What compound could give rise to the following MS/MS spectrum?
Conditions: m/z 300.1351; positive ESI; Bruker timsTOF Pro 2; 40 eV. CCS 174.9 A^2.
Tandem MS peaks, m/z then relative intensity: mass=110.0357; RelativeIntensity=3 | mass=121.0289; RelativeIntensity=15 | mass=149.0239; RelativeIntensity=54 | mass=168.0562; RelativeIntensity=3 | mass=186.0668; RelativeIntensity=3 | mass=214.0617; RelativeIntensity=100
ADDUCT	[M+H]+
NEUTRAL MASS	299.1270
PRECURSOR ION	C16H18N3O3+
FRAGMENTS	214.0617 C11H8N3O2+, 168.0562 C10H6N3+, 149.0239 C8H5O3+, 121.0289 C7H5O2+
FORMULA	C16H17N3O3
RDBE	10
GROUPS	carboxylic acid; amide; benzene ring; pyrazole
SMILES	O=C(O)c1cccc(C(=O)Nc2ccnn2CC2CCC2)c1
